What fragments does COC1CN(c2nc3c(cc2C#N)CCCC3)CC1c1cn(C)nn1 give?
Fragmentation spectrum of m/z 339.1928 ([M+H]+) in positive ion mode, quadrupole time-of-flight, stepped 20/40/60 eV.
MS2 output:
|m/z|abundance|assignment|
|:-:|:-:|:-:|
|94.066|11||
|107.061|12|C6H7N2+|
|107.073|7||
|111.068|9||
|126.092|17||
|170.072|8|C10H8N3+|
|186.104|8|C11H12N3+|
|198.103|8|C12H12N3+|
|210.103|10|C13H12N3+|
|224.118|7|C14H14N3+|
|236.118|16|C15H14N3+|
|237.124|10||
|238.134|23|C15H16N3+|
|252.148|9||
|263.130|11|C16H15N4+|
|264.137|27||
|265.136|7||
|279.161|25||
|280.150|16||
|339.194|100|C18H23N6O+|
